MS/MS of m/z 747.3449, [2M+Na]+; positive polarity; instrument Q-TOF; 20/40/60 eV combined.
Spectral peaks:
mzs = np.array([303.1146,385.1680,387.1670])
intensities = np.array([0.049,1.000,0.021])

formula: C18H26N4O2S
